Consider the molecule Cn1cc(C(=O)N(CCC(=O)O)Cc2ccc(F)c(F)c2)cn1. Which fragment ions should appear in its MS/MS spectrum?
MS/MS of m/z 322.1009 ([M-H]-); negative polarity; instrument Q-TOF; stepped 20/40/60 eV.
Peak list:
250.080: 1.00
322.100: 0.15
81.046: 0.10
113.021: 0.06
209.053: 0.03
140.032: 0.02
